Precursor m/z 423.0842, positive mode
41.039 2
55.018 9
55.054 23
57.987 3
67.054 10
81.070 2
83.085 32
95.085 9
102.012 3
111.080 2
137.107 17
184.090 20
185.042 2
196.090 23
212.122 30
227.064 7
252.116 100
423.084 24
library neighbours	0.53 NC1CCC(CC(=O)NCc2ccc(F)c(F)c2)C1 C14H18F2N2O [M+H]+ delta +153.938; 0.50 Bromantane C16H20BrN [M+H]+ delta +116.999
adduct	[M+H]+
neutral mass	422.0776
formula	C18H23BrN4OS
groups	amide, thioether, benzene ring, aryl bromide
smiles	CCn1c(SCC(=O)Nc2ccc(Br)cc2)nnc1C1CCCCC1
instrument	Orbitrap ID-X, MSn scans merged into one pseudo-MS2
collision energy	stepped or merged NCE 20/40/45/60
